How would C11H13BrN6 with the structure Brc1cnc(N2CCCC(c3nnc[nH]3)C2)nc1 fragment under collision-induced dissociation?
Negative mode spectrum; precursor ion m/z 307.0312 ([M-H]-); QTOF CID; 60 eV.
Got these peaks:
78.9198 , 100 Br-; 81.0335 , 33 C3H3N3-; 171.9505 , 20 C4H3BrN3-; 107.0488 , 7 C5H5N3-; 120.0561 , 6 C6H6N3-; 122.0714 , 4 C6H8N3-; 94.0411 , 3 C4H4N3-; 92.0261 , 2 C4H2N3-
CCS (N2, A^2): 167.2
